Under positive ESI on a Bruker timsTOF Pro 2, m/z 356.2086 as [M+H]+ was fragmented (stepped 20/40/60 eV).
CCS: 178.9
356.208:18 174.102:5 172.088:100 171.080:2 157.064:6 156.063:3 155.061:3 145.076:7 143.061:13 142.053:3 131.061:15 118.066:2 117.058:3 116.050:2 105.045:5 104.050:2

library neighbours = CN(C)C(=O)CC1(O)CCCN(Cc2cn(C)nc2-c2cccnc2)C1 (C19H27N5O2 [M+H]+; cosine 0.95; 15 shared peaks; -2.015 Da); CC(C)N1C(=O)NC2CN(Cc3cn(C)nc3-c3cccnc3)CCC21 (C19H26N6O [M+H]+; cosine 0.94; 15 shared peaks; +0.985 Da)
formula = C19H25N5O2
fragments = 172.088 C10H10N3+, 145.076 C9H9N2+, 143.061 C9H7N2+, 131.061 C8H7N2+, 105.045 C6H5N2+
smiles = Cn1cc(CN2CCN(C(=O)C3CCCO3)CC2)c(-c2cccnc2)n1
